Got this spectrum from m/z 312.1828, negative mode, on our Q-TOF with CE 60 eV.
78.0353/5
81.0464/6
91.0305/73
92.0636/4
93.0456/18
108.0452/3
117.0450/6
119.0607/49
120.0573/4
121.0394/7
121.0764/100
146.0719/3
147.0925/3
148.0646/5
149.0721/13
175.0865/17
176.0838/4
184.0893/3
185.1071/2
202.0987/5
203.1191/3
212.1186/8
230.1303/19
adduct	[M-H]-
candidate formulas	C17H23N5O (-0.6 ppm), C16H27NO5 (+3.7 ppm), C14H24FN5O2 (-4.2 ppm), C10H28N5O4P (+7.0 ppm); 17 CHNOPSFCl formulas within 10 ppm
formula	C17H23N5O
fragments	121.0764 C7H9N2-, 119.0607 C7H7N2-, 91.0305 C5H3N2-
smiles	Cn1nccc1C1CCCCN1C(=O)c1[nH]nc2c1CCCC2
name	3-[2-(1-methyl-1H-pyrazol-5-yl)piperidine-1-carbonyl]-4,5,6,7-tetrahydro-2H-indazole
